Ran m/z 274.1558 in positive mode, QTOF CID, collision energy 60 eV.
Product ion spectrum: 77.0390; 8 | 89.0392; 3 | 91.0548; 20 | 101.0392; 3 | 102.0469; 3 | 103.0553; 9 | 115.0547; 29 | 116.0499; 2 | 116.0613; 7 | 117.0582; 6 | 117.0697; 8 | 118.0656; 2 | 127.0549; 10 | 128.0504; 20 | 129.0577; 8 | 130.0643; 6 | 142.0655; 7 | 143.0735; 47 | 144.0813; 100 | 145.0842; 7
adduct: [M+H]+
formula: C15H19N3O2
smiles: CC(=O)NCCNC(=O)Cn1cc(C)c2ccccc21
